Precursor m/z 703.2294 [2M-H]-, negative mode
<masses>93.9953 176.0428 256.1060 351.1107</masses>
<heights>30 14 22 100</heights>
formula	C13H19F3N4O2S
smiles	Cc1cc(C(F)(F)F)nc(N2CCC(CNS(C)(=O)=O)CC2)n1
name	N-({1-[4-methyl-6-(trifluoromethyl)pyrimidin-2-yl]piperidin-4-yl}methyl)methanesulfonamide
instrument	Bruker timsTOF Pro 2
collision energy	60 eV
ccs	257.8
